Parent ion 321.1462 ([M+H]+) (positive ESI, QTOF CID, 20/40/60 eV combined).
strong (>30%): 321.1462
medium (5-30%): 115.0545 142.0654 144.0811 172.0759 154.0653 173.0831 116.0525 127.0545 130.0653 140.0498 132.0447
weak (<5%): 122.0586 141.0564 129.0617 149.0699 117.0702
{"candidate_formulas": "C17H16N6O (+1.1 ppm), C16H26ClFOS (+3.8 ppm), C15H21N4O2P (-4.0 ppm), C8H23Cl2FN8 (-5.5 ppm), C19H22F2S (-6.6 ppm); 46 CHNOPSFCl formulas within 10 ppm", "formula": "C17H16N6O", "fragments": "172.0759 C11H10NO+, 154.0653 C11H8N+, 144.0811 C10H10N+, 142.0654 C10H8N+, 141.0564 C10H7N+, 140.0498 C10H6N+, 130.0653 C9H8N+, 127.0545 C10H7+", "name": "N-[(2-methoxyquinolin-4-yl)methyl]-5-methyl-[1,2,4]triazolo[1,5-a]pyrimidin-7-amine", "smiles": "COc1cc(CNc2cc(C)nc3ncnn23)c2ccccc2n1"}
